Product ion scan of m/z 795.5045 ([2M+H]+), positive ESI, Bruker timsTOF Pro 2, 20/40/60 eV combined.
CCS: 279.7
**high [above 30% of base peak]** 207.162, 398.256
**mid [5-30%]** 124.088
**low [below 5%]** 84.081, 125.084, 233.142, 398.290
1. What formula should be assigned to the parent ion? C44H63N10O4+
2. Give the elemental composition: C22H31N5O2
3. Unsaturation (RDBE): 10
4. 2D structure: CCOc1ccccc1CCNC(=O)N1CCCCC1c1nnc2n1CCCC2
